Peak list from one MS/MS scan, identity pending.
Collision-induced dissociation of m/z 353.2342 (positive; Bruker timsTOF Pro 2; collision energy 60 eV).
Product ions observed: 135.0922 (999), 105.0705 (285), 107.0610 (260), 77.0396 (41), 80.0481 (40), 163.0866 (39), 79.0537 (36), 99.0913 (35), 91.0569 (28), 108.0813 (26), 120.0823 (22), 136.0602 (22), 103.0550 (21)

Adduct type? [M+H]+
How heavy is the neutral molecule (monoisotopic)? 352.2263
Parent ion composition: C21H29N4O+
Determine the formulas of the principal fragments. 163.0866 C9H11N2O+; 135.0922 C8H11N2+; 107.0610 C6H7N2+; 105.0705 C8H9+; 99.0913 C5H11N2+; 80.0481 C5H6N+; 79.0537 C6H7+; 77.0396 C6H5+
Fragment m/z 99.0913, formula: C5H11N2+
Interpret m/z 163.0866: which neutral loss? C12H18N2
Signature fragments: 77.0396 = phenyl
From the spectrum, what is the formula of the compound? C21H28N4O
Anyone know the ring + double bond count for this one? 10
Detected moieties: amide; tertiary amine; benzene ring; piperazine; pyrazole
Molecular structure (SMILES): c1(CCN2CCN(C(=O)Cc3cnn4c3CCCC4)CC2)ccccc1
